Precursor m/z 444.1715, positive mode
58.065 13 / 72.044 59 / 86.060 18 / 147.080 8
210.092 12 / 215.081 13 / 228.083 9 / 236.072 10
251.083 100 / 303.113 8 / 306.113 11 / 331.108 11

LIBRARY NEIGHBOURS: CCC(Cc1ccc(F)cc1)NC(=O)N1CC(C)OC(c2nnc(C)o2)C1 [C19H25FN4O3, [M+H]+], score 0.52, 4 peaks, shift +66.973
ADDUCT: [M+H]+
FORMULA: C23H23F2N3O4
FRAGMENTS: 331.108 C20H15N2O3+; 303.113 C16H16FN2O3+; 228.083 C11H12F2NO2+; 215.081 C12H11N2O2+; 210.092 C11H13FNO2+; 86.060 C4H8NO+; 72.044 C3H6NO+; 58.065 C3H8N+
SMILES: COc1cccc(C2(c3noc(C(F)(F)c4ccccc4OCC(=O)N(C)C)n3)CC2)c1
INSTRUMENT: Orbitrap ID-X
COLLISION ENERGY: NCE 30
